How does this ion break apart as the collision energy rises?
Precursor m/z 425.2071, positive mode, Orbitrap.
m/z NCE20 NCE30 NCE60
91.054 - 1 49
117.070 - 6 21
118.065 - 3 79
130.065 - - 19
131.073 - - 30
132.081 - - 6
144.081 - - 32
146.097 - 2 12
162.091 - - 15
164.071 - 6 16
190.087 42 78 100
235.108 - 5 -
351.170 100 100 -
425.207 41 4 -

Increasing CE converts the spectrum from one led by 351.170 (C21H23N2O3+) to one led by 190.087 (C11H12NO2+).
Precursor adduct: [M+H]+. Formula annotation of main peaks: 351.170 C21H23N2O3+; 190.087 C11H12NO2+; 164.071 C9H10NO2+; 162.091 C10H12NO+; 146.097 C10H12N+; 144.081 C10H10N+; 131.073 C9H9N+; 130.065 C9H8N+. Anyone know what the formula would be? C24H28N2O5. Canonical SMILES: C(CC(NC1CCc2ccccc2N(CC(=O)O)C1=O)C(=O)OCC)c1ccccc1. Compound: benazepril.
